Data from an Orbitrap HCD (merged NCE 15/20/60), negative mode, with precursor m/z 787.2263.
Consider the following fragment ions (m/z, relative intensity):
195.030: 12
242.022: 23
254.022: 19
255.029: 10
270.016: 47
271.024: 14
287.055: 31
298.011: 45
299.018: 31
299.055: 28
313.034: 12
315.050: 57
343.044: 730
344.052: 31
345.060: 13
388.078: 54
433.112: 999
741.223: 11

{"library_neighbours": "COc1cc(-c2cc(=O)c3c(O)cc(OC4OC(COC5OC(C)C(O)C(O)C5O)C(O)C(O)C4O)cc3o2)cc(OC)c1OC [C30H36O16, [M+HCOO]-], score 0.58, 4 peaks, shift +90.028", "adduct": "[M+HCOO]-", "formula": "C33H42O19", "groups": "phenol; alcohol; glycoside; benzene ring", "smiles": "CC1OC(OCC2OC(Oc3c(-c4ccc(OCCO)c(OCCO)c4)oc4cc(OCCO)cc(O)c4c3=O)C(O)C(O)C2O)C(O)C(O)C1O", "name": "Troxerutin"}
